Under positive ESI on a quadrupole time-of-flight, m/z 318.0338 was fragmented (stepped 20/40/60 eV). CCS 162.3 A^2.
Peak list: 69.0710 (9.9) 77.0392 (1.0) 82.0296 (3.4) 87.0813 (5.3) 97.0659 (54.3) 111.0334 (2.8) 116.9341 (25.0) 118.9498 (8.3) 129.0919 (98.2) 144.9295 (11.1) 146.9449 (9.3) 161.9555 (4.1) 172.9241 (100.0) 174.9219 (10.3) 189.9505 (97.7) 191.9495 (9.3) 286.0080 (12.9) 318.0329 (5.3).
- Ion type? [M+H]+
- Neutral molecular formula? C12H16BrNO4
- Main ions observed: 189.9505 C5H5BrNO2+; 172.9241 C5H2BrO2+; 129.0919 C7H13O2+; 116.9341 C3H2Br+; 97.0659 C6H9O+
- Please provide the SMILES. COC(=O)CCC(C)(C)NC(=O)c1coc(Br)c1
